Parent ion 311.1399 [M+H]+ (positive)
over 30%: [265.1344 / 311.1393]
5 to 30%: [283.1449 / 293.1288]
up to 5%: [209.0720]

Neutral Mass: 310.1317
Formula: C18H18N2O3
Rdbe: 11
Smiles: O=C(O)c1cc(C(=O)N2CCCCCc3ccccc32)ccn1
Instrument: Bruker timsTOF Pro 2
Collision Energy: 20 eV
